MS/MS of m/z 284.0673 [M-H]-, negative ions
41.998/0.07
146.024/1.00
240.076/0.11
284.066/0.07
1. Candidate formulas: C14H11N3O4 (-1.3 ppm), C8H20N3O2PS2 (+3.9 ppm), C9H14F3N3O2S (-4.6 ppm), C8H17Cl2N5O2 (-4.7 ppm); 15 CHNOPSFCl formulas within 5 ppm
2. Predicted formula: C14H11N3O4
3. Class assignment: Carboxylic acids and derivatives / Amino acids, peptides, and analogues
4. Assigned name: phathalic-anhydride L-histidine
5. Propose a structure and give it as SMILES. O=C(O)C(Cc1cnc[nH]1)N1C(=O)c2ccccc2C1=O
6. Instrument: Orbitrap ID-X
7. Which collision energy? NCE 15/20/60 merged
